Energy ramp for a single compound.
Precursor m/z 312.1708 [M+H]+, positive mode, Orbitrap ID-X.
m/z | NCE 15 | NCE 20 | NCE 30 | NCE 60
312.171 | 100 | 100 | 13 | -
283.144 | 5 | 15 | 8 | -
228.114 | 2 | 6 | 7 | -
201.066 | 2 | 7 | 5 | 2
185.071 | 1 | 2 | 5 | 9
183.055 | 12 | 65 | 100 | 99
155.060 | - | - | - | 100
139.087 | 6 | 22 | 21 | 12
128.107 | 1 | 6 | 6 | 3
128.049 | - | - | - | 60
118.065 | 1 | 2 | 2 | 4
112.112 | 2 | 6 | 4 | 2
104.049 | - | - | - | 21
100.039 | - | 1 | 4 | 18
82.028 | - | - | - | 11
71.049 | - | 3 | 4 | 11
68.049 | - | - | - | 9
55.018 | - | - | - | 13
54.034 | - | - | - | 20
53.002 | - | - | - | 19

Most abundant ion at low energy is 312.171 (C18H22N3O2+); at high energy it is 155.060 (C10H7N2+).
Fragments: 283.144 C17H19N2O2+, 183.055 C11H7N2O+, 155.060 C10H7N2+, 104.049 C7H6N+, 82.028 C4H4NO+, 71.049 C4H7O+, 55.018 C3H3O+, 54.034 C3H4N+
Formula: C18H21N3O2
Smiles: CCN(CC1CCCO1)C(=O)c1cnc(-c2ccccc2)nc1
